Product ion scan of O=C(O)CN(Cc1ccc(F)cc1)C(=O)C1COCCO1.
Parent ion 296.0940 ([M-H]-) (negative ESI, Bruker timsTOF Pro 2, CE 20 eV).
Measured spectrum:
123.061(17.0) / 164.051(21.7) / 180.083(32.2) / 190.067(42.7) / 207.070(23.7) / 208.077(71.9)
252.104(34.9) / 296.094(100.0)
CCS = 182.4
